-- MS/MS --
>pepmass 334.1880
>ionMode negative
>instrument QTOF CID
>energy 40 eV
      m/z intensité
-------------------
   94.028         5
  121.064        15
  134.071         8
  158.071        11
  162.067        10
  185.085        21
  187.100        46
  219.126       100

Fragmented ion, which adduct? [M-H]-. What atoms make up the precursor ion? C16H24N5O3-. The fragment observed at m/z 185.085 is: C10H9N4-. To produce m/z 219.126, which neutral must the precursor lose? C5H9NO2. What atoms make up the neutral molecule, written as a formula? C16H25N5O3. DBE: 7. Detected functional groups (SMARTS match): amide; methoxy; tertiary amine; morpholine; pyrrolidine. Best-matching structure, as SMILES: COC1CC(c2nc(C3CC3)n[nH]2)N(CC(=O)N2CCOCC2)C1.
